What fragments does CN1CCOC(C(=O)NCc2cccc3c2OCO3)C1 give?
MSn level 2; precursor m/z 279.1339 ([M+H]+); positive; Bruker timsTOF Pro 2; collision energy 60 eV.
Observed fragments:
77.0397 100 [C6H5+], 135.0447 63 [C8H7O2+], 105.0345 37 [C7H5O+], 79.0551 13 [C6H7+], 100.0767 8 [C5H10NO+]
Collision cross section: 170.4
